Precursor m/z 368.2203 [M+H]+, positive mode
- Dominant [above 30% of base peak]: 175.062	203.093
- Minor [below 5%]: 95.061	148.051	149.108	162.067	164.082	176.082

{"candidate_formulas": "C19H25N7O (+2.6 ppm), C19H33N3S2 (+3.9 ppm), C14H31FN5O3P (-5.0 ppm), C16H29N7OS (-6.6 ppm); 36 CHNOPSFCl formulas within 10 ppm", "formula": "C19H25N7O", "name": "1-ethyl-1'-methyl-4-[4-(3-methyl-1H-pyrazol-4-yl)piperidine-1-carbonyl]-1H,1'H-3,4'-bipyrazole", "smiles": "CCn1cc(C(=O)N2CCC(c3c[nH]nc3C)CC2)c(-c2cnn(C)c2)n1", "instrument": "Bruker timsTOF Pro 2", "collision_energy": "40 eV", "ccs": "196.5"}
